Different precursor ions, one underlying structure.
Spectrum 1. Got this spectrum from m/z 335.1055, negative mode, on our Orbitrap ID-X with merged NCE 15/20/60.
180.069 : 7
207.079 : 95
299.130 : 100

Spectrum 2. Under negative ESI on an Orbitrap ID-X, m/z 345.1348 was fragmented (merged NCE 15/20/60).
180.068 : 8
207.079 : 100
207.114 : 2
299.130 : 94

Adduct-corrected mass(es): 300.1361 from 335.1055 as [M+Cl]-, 300.1366 from 345.1348 as [M+HCOO]-.
{"formula": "C19H16N4", "fragments": "from the [M+HCOO]- precursor, 207.079 C13H9N3-", "smiles": "c1cncc(CNc2cccc(-c3nc4ccccc4[nH]3)c2)c1", "name": "3-(1H-benzimidazol-2-yl)-N-(3-pyridinylmethyl)aniline"}
